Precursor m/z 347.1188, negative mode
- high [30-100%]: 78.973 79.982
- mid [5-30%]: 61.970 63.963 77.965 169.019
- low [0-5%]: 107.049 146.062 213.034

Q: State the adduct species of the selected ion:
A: [M-H]-
Q: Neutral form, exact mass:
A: 348.1256
Q: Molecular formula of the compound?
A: C16H20N4O3S
Q: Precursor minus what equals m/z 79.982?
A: C16H17N3O
Q: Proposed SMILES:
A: Cc1ccc(C(=O)N2CCCC2c2cnn(C)c2)cc1S(N)(=O)=O
Q: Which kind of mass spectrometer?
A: Bruker timsTOF Pro 2
Q: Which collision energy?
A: 60 eV
Q: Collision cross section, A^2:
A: 176.6
